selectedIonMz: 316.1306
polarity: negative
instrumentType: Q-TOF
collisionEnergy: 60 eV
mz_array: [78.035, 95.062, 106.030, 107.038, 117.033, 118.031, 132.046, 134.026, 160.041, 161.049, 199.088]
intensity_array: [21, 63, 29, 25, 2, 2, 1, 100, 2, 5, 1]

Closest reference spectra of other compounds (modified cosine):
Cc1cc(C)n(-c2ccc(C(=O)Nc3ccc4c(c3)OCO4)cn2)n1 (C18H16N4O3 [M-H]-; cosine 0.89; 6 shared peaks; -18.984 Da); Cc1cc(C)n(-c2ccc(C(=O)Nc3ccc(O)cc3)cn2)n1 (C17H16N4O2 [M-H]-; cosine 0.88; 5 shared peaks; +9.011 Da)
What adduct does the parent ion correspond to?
[M-H]-
What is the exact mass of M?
317.1376
Which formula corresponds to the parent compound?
C16H19N3O4
Main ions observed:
161.049 C9H7NO2-; 134.026 C7H4NO2-; 107.038 C6H5NO-; 106.030 C6H4NO-; 95.062 C5H7N2-; 78.035 C5H4N-
Top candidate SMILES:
COc1ccc(NC(=O)CCn2nc(C)cc2C)c(C(=O)O)c1
